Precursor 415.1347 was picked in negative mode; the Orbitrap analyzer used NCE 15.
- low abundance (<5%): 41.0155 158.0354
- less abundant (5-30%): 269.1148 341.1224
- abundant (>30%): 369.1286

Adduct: [M+HCOO]-
Candidate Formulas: C15H17F3N6O2 (0.0 ppm), C11H22F4N2O7 (+0.5 ppm), C14H24F2N2O5S (-2.4 ppm), C9H23Cl2F3N8 (-2.7 ppm), C22H20F2O3 (-4.2 ppm); 51 CHNOPSFCl formulas within 5 ppm
Formula: C15H17F3N6O2
Groups: urea, benzene ring, piperidine, trifluoromethyl
Smiles: O=C(Nc1ccc(-n2cnnn2)cc1)N1CCCC(OCC(F)(F)F)C1
Name: N-[4-(1H-1,2,3,4-tetrazol-1-yl)phenyl]-3-(2,2,2-trifluoroethoxy)piperidine-1-carboxamide
